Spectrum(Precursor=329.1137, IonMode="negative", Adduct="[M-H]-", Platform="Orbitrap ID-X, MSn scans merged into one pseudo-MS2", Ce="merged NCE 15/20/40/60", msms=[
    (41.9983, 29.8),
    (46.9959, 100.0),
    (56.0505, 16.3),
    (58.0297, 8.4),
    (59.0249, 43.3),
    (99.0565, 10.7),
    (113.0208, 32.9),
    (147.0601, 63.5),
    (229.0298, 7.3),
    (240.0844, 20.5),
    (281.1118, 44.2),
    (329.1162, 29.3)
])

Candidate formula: C15H20F2N2O2S
Double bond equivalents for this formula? 6
Proposed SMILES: CSCC(C)NC(=O)NC1CCOC1c1ccc(F)c(F)c1
